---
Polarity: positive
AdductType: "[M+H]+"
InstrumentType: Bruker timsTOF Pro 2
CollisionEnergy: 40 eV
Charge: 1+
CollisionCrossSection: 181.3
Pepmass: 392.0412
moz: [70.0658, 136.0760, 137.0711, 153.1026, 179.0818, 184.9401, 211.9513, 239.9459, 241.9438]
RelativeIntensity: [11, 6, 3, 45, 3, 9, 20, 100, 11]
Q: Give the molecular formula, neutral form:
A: C17H15BrFN3O2
Q: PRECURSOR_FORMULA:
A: C17H16BrFN3O2+
Q: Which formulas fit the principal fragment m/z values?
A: 239.9459 C9H4BrFNO+; 211.9513 C8H4BrFN+; 153.1026 C8H13N2O+
Q: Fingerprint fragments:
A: 70.0658 = pyrrolinium (proline/pyrrolidine immonium)
Q: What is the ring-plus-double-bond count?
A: 11
Q: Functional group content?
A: amide, benzene ring, indole, pyrrolidine, aryl fluoride, aryl bromide
Q: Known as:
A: 6-bromo-4-fluoro-2-[2-(5-methyl-1,2-oxazol-3-yl)pyrrolidine-1-carbonyl]-1H-indole
Q: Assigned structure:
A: Cc1cc(C2CCCN2C(=O)c2cc3c(F)cc(Br)cc3[nH]2)no1
